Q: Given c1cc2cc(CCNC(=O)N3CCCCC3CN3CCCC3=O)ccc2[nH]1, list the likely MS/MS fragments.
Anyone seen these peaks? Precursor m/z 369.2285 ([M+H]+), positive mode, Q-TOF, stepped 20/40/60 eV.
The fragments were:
large [above 30% of base peak]: [183.150 [C10H19N2O+]]
medium [5-30%]: [81.070 [C6H9+] 98.060 [C5H8NO+] 98.097 [C6H12N+]]
small [below 5%]: [79.054 [C6H7+] 154.123 [C9H16NO+]]
CCS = 185.6
